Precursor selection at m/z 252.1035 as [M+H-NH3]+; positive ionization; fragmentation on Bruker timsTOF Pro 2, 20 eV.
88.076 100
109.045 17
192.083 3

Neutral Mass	268.1223
Formula	C13H17FN2O3
Smiles	COCCN(CC(N)=O)C(=O)Cc1ccc(F)cc1
